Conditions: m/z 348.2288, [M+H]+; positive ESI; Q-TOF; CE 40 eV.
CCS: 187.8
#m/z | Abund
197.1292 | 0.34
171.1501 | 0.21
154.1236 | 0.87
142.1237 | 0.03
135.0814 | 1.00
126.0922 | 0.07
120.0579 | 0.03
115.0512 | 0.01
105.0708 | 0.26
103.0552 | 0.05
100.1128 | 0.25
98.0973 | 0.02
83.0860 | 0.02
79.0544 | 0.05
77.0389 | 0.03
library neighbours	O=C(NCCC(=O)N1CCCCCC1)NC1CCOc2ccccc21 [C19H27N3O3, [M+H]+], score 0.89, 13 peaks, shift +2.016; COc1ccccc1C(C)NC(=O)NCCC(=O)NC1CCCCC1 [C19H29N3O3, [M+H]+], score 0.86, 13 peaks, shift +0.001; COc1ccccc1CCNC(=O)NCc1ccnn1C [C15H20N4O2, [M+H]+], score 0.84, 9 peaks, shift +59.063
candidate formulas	C12H29N9OS (-0.2 ppm), C19H29N3O3 (+1.8 ppm), C14H30ClN7O (+4.3 ppm); 20 CHNOPSFCl formulas within 10 ppm
formula	C19H29N3O3
precursor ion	C19H30N3O3+
fragments	197.1292 C10H17N2O2+; 154.1236 C9H16NO+; 135.0814 C9H11O+
name	1-[3-(azepan-1-yl)-3-oxopropyl]-3-[1-(2-methoxyphenyl)ethyl]urea
smiles	COc1ccccc1C(C)NC(=O)NCCC(=O)N1CCCCCC1
